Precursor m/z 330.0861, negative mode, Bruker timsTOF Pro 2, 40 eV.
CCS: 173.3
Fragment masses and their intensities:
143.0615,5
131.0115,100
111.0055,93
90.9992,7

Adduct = [M-H]-
Precursor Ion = C17H11F3N3O-
Formula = C17H12F3N3O
Rdbe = 12
Smiles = O=C(NCc1ccccc1-n1ccnc1)c1c(F)cc(F)cc1F
Name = 2,4,6-trifluoro-N-{[2-(1H-imidazol-1-yl)phenyl]methyl}benzamide
